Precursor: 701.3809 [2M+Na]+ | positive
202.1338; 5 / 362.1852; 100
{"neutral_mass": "339.1947", "formula": "C20H25N3O2", "smiles": "Cc1cc(C)n(CC2CCCN2C(=O)Cc2ccc3c(c2)CCO3)n1", "instrument": "Bruker timsTOF Pro 2", "collision_energy": "60 eV", "ccs": "255.9"}
